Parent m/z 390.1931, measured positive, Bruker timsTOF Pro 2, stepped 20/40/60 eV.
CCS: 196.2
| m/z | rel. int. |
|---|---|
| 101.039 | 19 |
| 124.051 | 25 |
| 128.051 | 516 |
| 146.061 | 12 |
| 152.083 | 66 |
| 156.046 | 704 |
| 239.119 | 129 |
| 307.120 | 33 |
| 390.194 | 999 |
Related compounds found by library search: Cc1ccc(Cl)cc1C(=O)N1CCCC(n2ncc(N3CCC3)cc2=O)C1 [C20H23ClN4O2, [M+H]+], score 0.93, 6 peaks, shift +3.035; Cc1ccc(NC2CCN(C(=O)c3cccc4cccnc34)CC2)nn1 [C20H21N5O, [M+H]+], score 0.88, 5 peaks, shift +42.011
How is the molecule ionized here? [M+H]+
Monoisotopic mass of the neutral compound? 389.1852
Formula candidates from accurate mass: C22H23N5O2 (+1.7 ppm), C18H28FNO7 (+2.2 ppm), C18H31NO6S (-3.6 ppm), C14H27F4N5OS (-3.7 ppm), C10H29ClN9O3P (+10.0 ppm); 77 CHNOPSFCl formulas within 10 ppm
What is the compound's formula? C22H23N5O2
MS2 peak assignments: 307.120 C17H15N4O2+, 239.119 C15H15N2O+, 156.046 C10H6NO+, 152.083 C7H10N3O+, 128.051 C9H6N+
Inferred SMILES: O=C(c1cncc2ccccc12)N1CCCC(n2ncc(N3CCC3)cc2=O)C1
